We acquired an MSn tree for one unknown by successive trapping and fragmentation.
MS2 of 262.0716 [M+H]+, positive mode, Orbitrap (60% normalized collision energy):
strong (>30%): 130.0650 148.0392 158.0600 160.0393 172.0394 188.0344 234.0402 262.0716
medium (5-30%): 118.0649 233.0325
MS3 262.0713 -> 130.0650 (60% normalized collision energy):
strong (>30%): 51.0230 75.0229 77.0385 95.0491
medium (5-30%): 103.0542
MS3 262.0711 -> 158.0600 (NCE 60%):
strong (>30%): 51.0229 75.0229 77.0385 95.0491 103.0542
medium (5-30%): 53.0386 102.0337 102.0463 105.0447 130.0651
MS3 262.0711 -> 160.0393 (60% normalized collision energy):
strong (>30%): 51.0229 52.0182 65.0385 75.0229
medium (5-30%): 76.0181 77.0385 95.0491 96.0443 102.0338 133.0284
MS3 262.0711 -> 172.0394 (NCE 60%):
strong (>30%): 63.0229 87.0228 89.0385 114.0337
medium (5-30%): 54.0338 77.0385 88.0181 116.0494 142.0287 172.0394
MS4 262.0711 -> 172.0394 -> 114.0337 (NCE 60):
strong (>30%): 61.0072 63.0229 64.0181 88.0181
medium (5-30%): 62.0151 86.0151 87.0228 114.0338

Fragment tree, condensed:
C13H12NO5+ -(C3H4O4)-> C10H8NO+
C13H12NO5+ -(C4H6O3)-> C9H6NO2+
C13H12NO5+ -(C3H6O3)-> C10H6NO2+ -(C2H2O2)-> C8H4N+
1. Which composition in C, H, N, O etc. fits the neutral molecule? C13H11NO5
2. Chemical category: Organoheterocyclic compounds > Quinolines and derivatives > Quinoline carboxylic acids
3. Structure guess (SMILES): CCn1cc(C(=O)O)c(=O)c2cc3c(cc21)OCO3
4. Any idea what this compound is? oxolinic acid
